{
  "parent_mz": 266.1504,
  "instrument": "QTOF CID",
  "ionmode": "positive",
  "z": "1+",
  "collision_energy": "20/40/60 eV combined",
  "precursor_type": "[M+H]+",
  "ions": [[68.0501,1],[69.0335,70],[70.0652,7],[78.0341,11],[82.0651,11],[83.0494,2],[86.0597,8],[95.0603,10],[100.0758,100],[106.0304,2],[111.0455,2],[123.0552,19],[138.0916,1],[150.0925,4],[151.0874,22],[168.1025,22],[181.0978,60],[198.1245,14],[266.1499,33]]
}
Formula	C13H19N3O3
Smiles	CCc1noc(C2(NC(=O)C3CC3)CCOCC2)n1
